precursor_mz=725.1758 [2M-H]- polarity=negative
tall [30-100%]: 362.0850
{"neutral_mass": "363.0918", "formula": "C18H15F2NO5", "instrument": "Bruker timsTOF Pro 2", "collision_energy": "20 eV", "ccs": "252.4"}
